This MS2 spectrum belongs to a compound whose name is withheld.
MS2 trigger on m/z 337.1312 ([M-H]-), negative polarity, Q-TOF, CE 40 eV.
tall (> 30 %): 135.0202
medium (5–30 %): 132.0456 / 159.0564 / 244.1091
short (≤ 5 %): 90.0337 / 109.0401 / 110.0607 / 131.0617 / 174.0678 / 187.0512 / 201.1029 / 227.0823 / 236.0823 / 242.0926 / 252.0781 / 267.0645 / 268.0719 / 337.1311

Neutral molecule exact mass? 338.1379. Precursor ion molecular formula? C18H17N4O3-. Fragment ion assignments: 244.1091 C13H14N3O2-, 159.0564 C9H7N2O-, 135.0202 C6H3N2O2-. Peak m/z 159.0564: C9H7N2O-. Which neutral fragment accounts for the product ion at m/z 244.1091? C5H3NO. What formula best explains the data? C18H18N4O3. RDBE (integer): 12. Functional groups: amide; phenol; pyridine. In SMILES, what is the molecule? CC(C)c1noc2nc(C3CC3)cc(C(=O)Nc3ncccc3O)c12.
